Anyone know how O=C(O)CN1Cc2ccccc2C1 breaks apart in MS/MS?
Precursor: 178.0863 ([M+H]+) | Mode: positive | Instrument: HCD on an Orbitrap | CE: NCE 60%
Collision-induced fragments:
Abundant, above 30% of base peak: m/z 86.0032; 105.0695
Less abundant, 5-30%: m/z 79.0539; 95.0488; 103.0539; 117.0570; 132.0804
Low abundance, below 5%: m/z 91.0538
